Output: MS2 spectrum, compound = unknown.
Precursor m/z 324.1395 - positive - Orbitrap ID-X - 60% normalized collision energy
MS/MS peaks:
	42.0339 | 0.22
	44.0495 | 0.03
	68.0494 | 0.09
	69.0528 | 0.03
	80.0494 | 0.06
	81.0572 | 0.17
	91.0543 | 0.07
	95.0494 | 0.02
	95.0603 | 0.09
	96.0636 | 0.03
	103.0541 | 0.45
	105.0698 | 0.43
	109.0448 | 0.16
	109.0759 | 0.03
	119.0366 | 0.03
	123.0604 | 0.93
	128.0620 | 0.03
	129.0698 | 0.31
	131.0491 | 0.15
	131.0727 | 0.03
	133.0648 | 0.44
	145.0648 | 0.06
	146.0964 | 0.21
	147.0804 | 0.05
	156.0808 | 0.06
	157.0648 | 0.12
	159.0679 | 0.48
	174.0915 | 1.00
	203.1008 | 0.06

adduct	[M+H-H2O]+
neutral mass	341.1427
diagnostic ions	109.0448 = fluorobenzyl
formula	C20H20FNO3
groups	amide; alcohol; benzene ring; furan; aryl fluoride
smiles	CC(O)(CNC(=O)CCc1ccccc1F)c1cc2ccccc2o1
